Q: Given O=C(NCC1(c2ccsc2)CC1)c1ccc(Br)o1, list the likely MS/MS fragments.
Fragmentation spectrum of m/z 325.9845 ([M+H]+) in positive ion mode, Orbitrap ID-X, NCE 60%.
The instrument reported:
30-100%:
172.9233,97.0102
5-30%:
137.0417,116.9330,109.0102,103.0538,58.9946
0-5%:
189.9501,135.0259,91.0538,66.0096
